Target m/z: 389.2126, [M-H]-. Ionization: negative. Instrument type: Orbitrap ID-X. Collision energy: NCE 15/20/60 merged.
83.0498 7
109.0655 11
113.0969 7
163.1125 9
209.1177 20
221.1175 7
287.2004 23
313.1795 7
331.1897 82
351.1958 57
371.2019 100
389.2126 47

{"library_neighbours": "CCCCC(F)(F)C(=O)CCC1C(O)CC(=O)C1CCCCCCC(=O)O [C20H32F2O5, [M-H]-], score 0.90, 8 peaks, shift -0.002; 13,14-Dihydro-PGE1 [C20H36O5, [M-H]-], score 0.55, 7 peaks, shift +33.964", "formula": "C20H32F2O5", "smiles": "CCCCC(F)(F)C1(O)CCC2C(CC(=O)C2CCCCCCC(=O)O)O1", "name": "Lubiprostone"}
